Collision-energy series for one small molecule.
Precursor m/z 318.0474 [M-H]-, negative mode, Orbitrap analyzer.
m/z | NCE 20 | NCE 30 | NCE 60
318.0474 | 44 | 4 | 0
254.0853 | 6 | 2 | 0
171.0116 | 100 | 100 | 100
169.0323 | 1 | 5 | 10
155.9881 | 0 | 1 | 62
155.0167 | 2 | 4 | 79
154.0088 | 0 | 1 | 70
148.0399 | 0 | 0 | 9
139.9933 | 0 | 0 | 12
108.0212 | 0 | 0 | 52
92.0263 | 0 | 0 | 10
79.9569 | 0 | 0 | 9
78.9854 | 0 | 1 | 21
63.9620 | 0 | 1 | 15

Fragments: 155.0167 C7H7O2S-, 154.0088 C7H6O2S-, 139.9933 C6H4O2S-, 78.9854 CH3O2S-, 63.9620 O2S-
Formula: C12H17NO5S2
Smiles: CS(=O)(=O)c1ccc(S(=O)(=O)NC2(CO)CCC2)cc1
